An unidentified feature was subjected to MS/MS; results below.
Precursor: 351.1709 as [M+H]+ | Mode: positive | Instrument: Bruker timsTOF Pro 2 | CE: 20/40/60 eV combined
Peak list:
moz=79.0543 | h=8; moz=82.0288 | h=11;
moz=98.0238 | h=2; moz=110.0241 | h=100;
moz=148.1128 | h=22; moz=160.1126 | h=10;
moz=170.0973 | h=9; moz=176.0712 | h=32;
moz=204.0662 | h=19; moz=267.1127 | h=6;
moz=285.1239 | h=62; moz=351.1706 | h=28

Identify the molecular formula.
C21H22N2O3
SMILES:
O=C(CN1C(=O)C2C3C=CC(C3)C2C1=O)Nc1cccc2c1CCCC2
